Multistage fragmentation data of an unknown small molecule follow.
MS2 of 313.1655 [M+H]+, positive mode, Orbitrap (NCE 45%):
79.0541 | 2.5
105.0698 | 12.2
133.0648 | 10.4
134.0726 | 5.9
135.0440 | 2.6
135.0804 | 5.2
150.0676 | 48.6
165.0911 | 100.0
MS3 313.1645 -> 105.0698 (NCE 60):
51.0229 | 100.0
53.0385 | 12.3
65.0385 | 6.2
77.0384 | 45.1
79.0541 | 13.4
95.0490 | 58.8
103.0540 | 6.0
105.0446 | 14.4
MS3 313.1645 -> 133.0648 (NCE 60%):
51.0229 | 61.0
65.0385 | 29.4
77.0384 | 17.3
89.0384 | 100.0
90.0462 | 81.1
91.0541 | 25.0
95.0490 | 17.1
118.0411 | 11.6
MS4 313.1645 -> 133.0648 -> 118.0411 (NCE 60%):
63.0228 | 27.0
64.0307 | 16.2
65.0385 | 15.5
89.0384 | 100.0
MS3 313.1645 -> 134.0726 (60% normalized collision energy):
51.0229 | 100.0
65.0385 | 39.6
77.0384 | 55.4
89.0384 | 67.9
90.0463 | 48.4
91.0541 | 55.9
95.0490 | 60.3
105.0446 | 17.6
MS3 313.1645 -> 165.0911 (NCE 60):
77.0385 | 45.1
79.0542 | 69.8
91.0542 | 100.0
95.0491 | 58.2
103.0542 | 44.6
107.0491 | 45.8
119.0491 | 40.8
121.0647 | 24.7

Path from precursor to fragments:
C17H21N4O2+ -(C9H12N4O2)-> C8H9+
C17H21N4O2+ -(C8H12N4O)-> C9H9O+ -(CH3)-> C8H6O+
C17H21N4O2+ -(C8H11N4O)-> C9H10O+
C17H21N4O2+ -(C7H8N4)-> C10H13O2+
Which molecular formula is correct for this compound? C17H20N4O2. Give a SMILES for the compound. COc1ccc(CCNc2nccn3nc(C)cc23)cc1OC.
